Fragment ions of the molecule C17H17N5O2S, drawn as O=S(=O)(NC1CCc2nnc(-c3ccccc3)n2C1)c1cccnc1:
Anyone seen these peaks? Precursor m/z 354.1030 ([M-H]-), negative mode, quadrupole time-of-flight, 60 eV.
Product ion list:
77.965 7 NO2S-
78.034 35 C5H4N-
78.973 4 HNO2S-
79.980 9 H2NO2S-
93.045 100 C5H5N2-
94.029 7
115.043 4
141.997 16 C5H4NO2S-
157.007 66 C5H5N2O2S-
157.064 6
158.072 41
170.072 8 C10H8N3-
Collision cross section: 183.5
